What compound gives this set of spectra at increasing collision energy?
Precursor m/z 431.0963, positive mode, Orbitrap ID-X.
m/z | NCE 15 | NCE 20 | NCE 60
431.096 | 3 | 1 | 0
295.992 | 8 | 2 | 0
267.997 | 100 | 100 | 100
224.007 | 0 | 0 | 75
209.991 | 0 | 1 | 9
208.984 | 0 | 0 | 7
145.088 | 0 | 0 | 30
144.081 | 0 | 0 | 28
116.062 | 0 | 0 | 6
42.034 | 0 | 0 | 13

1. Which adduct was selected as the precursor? [M+H]+
2. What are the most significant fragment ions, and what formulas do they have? 267.997 C11H11BrNO2+; 224.007 C10H11BrN+; 145.088 C10H11N+; 144.081 C10H10N+; 42.034 C2H4N+
3. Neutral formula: C21H23BrN2O3
4. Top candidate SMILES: COC(=O)N1CCc2ccc(Br)cc2C1C(=O)Nc1c(C)cc(C)cc1C
